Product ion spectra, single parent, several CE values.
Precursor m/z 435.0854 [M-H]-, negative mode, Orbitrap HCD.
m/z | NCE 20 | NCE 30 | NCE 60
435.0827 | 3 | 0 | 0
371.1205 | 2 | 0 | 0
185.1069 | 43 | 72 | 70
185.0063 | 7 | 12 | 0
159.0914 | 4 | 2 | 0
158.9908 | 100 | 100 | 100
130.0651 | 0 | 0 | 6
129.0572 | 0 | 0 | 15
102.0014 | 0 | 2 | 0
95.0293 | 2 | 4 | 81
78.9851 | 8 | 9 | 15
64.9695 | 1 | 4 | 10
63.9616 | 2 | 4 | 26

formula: C20H21FN2O4S2
smiles: O=S1(=O)CC(NCCc2c[nH]c3ccccc23)C(S(=O)(=O)c2ccc(F)cc2)C1
